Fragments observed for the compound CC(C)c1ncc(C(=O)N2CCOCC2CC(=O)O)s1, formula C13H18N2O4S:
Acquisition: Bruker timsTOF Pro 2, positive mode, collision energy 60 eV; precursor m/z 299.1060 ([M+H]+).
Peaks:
68.0500 (5, C4H6N+), 83.9907 (78, C3H2NS+), 84.0450 (8, C4H6NO+), 85.0110 (6), 86.0063 (10, C3H4NS+), 86.0606 (39, C4H8NO+), 94.0652 (6), 111.0143 (4, C5H5NS+), 112.0219 (74, C5H6NS+), 113.0299 (67, C5H7NS+), 126.0376 (100, C6H8NS+), 128.0532 (31, C6H10NS+), 130.0501 (16, C5H8NO3+), 140.0166 (8, C6H6NOS+), 154.0327 (9, C7H8NOS+), 157.0192 (5)
CCS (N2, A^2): 168.9
